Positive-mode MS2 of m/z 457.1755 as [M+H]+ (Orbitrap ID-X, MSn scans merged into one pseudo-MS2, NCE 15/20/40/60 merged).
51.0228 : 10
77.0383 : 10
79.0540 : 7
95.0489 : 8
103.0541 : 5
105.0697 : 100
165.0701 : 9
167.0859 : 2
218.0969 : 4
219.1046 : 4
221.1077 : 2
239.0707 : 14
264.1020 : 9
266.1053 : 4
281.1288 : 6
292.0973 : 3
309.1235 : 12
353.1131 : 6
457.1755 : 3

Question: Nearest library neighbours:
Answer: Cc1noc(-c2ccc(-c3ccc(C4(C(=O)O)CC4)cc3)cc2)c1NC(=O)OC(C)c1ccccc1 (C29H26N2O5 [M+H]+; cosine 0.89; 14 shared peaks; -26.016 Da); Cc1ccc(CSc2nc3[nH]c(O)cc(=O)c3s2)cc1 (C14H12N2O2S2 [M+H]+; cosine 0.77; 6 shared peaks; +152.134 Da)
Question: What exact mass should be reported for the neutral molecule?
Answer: 456.1685
Question: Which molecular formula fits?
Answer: C27H24N2O5
Question: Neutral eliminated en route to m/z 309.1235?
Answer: C9H8O2
Question: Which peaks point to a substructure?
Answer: 77.0383 = phenyl
Question: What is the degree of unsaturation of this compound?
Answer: 17
Question: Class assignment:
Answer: Benzene and substituted derivatives / Biphenyls and derivatives
Question: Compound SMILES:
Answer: Cc1noc(-c2ccc(-c3ccc(CC(=O)O)cc3)cc2)c1NC(=O)OC(C)c1ccccc1
